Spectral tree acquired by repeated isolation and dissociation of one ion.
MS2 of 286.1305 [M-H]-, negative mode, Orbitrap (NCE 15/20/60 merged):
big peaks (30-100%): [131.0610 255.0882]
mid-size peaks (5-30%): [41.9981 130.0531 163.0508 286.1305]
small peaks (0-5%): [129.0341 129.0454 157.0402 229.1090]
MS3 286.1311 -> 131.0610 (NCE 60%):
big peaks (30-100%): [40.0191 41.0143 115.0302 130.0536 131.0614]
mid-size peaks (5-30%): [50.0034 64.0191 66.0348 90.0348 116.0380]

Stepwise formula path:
C14H16N5O2- -(C6H9N3O2)-> C8H7N2-
Q: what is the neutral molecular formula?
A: C14H17N5O2
Q: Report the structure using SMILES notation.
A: CNC(=O)NC1CN(C(=O)Cc2ccc3cn[nH]c3c2)C1
